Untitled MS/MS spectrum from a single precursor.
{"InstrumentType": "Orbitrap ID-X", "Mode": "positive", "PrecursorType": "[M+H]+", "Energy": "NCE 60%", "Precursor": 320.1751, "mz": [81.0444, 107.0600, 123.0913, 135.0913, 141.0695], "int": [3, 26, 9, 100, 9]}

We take [M+H]+, so the intact neutral weighs 320.1751 - 1.0073 = 319.1678 Da.
Taking C20H21N3O from the 10 candidates at 5 ppm (-2.0 ppm error, RDBE 12).
Which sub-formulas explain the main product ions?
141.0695 C11H9+, loss of C9H13N3O
135.0913 C8H11N2+, loss of C12H11NO
123.0913 C7H11N2+, loss of C13H11NO
107.0600 C6H7N2+, loss of C14H15NO
Fragment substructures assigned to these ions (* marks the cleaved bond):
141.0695 *Cc1cccc2ccccc12
135.0913 *Cc1cnn2c1CCCC2
123.0913 *c1cnn2c1CCCC2
The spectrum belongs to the C20H21N3O compound C1CCCn2ncc(CNC(=O)Cc3cccc4ccccc34)c21.
